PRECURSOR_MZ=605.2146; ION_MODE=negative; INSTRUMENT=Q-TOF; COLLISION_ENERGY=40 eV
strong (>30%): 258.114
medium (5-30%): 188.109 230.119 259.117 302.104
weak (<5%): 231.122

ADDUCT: [2M-H]-
FORMULA: C16H17NO5
SMILES: CC(C)OCc1cccc(NC(=O)c2cc(C(=O)O)co2)c1
